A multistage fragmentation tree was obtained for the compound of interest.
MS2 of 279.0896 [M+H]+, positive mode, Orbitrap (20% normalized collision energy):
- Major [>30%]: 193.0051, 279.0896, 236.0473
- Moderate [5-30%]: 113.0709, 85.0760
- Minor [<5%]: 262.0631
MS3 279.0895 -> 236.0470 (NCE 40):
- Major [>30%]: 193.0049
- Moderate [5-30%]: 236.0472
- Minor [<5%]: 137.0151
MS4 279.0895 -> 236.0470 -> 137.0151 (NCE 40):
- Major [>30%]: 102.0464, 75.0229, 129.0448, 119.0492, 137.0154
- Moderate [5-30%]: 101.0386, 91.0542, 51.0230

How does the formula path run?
C14H16ClN2O2+ -(C2H5N)-> C12H11ClNO2+ -(C4H5NO2)-> C8H6Cl+
1. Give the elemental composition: C14H15ClN2O2
2. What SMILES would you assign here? c1ccc2c(C)c(C(=O)N3CCNCC3)oc2c1Cl
